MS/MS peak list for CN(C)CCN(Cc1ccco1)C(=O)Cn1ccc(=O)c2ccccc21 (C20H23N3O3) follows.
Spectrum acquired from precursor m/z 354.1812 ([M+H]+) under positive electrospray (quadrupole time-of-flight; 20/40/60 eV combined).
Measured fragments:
81.034:17[C5H5O+] 129.103:53[C6H13N2O+] 130.066:23[C9H8N+] 158.061:22[C10H8NO+] 169.134:24[C9H17N2O+] 186.056:68[C11H8NO2+] 209.129:100[C11H17N2O2+] 354.182:22[C20H24N3O3+]
Ion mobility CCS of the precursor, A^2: 182.5
